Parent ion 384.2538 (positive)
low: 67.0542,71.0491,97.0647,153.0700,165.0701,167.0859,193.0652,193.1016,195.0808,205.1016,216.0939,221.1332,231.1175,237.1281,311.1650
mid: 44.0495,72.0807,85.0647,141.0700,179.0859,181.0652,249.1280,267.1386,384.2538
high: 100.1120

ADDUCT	[M+H]+
NEUTRAL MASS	383.2460
FORMULA	C24H33NO3
FRAGMENTS	267.1386 C18H19O2+, 249.1280 C18H17O+, 179.0859 C14H11+, 141.0700 C11H9+, 100.1120 C6H14N+, 85.0647 C5H9O+, 72.0807 C4H10N+, 44.0495 C2H6N+
SMILES	CCN(CC)CCOC(=O)C(Cc1cccc2ccccc12)CC1CCCO1
INSTRUMENT	Orbitrap ID-X
COLLISION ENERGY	stepped or merged NCE 20/30/60
